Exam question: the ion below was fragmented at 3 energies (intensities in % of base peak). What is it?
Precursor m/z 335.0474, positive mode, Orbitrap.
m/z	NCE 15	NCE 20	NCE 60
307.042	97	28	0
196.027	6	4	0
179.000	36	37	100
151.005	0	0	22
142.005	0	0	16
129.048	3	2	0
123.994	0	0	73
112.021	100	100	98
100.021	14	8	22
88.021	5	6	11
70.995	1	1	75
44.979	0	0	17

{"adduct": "[M+H]+", "formula": "C13H11ClN6OS", "smiles": "C(=O)(NCc1cnc(C)s1)c1ccc(-n2cnnn2)cc1Cl"}
